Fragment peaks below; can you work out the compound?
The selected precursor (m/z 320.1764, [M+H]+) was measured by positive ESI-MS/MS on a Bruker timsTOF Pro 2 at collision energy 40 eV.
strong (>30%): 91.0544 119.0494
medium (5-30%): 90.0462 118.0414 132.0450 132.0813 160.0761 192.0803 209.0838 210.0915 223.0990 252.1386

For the [M+H]+ case the neutral comes to 320.1764 - 1.0073 = 319.1691 Da.
Searched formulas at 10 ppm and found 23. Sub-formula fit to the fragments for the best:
C12H23ClFN7 +1.2 ppm, 82%
C17H22FN3O2 -1.5 ppm, 70%
C20H21N3O +2.1 ppm, 100%
C10H19F2N9O +3.3 ppm, 83%
C20H21N3O (+2.1 ppm, RDBE 12) gives the best fit to the product ions.
Diagnostic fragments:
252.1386 C17H18NO+, loss of C3H4N2
223.0990 C15H13NO+, loss of C5H9N2
210.0915 C14H12NO+, loss of C6H10N2
209.0838 C14H11NO+, loss of C6H11N2
192.0803 C14H10N+, loss of C6H12N2O
119.0494 C8H7O+, loss of C12H15N3
91.0544 C7H7+, loss of C13H15N3O; benzyl/tropylium
The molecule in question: 3-[(1H-imidazol-1-yl)methyl]-N-(2-propylphenyl)benzamide (C20H21N3O), SMILES CCCc1ccccc1NC(=O)c1cccc(Cn2ccnc2)c1.
